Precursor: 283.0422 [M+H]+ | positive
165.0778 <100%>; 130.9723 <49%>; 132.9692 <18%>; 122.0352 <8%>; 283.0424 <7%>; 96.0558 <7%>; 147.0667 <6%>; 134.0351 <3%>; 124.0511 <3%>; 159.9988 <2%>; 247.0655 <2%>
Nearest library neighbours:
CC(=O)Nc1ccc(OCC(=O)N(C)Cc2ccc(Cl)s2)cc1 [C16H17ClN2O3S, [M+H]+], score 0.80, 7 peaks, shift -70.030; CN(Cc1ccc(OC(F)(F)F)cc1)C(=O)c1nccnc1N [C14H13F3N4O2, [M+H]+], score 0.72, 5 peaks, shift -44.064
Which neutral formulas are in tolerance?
C7H14Cl2F2N2O3 (-0.1 ppm), C5H10ClF3N4O4 (+2.3 ppm), C11H11ClN4OS (+2.5 ppm), C7H10F4O7 (-4.8 ppm), C8H9ClF2N4O3 (+6.4 ppm); 51 CHNOPSFCl formulas within 10 ppm
Top-ranked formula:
C11H11ClN4OS
Q: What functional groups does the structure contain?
amide; thiophene; aryl chloride
Name:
3-amino-N-[(5-chlorothiophen-2-yl)methyl]-N-methylpyrazine-2-carboxamide
Deduced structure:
Nc1nccnc1C(=O)N(C)Cc1ccc(Cl)s1
Instrument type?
Bruker timsTOF Pro 2
CE:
20 eV
CCS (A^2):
161.1
